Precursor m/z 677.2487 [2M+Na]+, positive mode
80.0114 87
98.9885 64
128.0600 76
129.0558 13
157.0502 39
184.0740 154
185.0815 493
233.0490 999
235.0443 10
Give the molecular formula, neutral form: C19H21NO2S
Compound: N-methyl-N-phenyl-2-(3-phenylprop-2-ene-1-sulfinyl)propanamide
Resolved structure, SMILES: CC(C(=O)N(C)c1ccccc1)S(=O)CC=Cc1ccccc1
Instrument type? Bruker timsTOF Pro 2
Energy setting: 60 eV
CCS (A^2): 264.4
